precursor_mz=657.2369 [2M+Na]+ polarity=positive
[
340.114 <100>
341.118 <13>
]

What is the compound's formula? C15H18F3NO3. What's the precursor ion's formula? C30H36F6N2NaO6+. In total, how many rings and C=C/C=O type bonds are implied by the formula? 6. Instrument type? Bruker timsTOF Pro 2. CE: stepped 20/40/60 eV. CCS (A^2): 251.8.
